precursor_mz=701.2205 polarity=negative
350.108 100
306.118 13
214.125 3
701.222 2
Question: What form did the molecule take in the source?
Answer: [2M-H]-
Question: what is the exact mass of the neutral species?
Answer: 351.1140
Question: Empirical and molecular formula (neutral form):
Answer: C17H21NO5S
Question: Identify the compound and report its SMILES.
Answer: O=C(O)C1CS(=O)(=O)CCN1C(=O)CC1CC(c2ccccc2)C1
Question: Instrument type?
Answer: Bruker timsTOF Pro 2
Question: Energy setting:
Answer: 20 eV
Question: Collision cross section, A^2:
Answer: 255.4
